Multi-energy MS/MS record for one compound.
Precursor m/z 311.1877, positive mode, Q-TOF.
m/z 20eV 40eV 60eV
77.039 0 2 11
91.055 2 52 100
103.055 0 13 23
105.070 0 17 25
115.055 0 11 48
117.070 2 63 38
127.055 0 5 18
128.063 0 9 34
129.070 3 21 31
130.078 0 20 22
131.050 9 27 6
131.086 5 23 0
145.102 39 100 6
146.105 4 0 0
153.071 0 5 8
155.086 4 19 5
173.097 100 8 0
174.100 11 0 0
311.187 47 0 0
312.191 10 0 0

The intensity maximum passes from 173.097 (C12H13O+) at low energy to 91.055 (C7H7+) at high energy.
- Ion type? [M+H]+
- MS2 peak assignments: 173.097 C12H13O+; 155.086 C12H11+; 145.102 C11H13+; 131.086 C10H11+; 131.050 C9H7O+; 130.078 C10H10+; 129.070 C10H9+; 128.063 C10H8+
- Suggest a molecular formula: C18H22N4O
- Canonical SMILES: O=C(N1CCC(c2nnc[nH]2)C1)C1(CCc2ccccc2)CC1
